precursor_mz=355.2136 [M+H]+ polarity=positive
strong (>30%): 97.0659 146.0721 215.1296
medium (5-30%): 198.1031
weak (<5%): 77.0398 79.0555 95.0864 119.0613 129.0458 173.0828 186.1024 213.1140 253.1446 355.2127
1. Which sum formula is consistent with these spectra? C20H26N4O2
2. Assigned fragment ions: 215.1296 C12H15N4+; 146.0721 C8H8N3+; 97.0659 C6H9O+
3. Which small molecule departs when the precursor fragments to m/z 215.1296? C8H12O2
4. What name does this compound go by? 3-(oxan-3-yl)-N-[3-(pyrrolidin-1-yl)quinoxalin-2-yl]propanamide
5. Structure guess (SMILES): O=C(CCC1CCCOC1)Nc1nc2ccccc2nc1N1CCCC1
6. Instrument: Bruker timsTOF Pro 2
7. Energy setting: 40 eV
8. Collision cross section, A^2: 190.1
